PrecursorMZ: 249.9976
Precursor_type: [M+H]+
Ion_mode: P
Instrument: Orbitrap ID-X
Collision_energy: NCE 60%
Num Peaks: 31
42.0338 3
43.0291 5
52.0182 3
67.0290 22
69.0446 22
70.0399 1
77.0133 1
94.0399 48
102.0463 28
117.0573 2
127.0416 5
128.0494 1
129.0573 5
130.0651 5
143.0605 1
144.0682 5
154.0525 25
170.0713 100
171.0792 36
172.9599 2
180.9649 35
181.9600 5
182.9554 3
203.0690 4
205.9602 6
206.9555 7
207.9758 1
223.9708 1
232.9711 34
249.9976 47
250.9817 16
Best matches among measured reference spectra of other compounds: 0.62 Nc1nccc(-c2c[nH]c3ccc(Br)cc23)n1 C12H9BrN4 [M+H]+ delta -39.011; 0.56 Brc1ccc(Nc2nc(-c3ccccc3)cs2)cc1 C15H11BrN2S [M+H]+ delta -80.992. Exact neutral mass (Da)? 248.9902. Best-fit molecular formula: C10H8BrN3. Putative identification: 4-(4-bromophenyl)pyrimidin-2-amine. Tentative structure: Nc1nccc(-c2ccc(Br)cc2)n1.
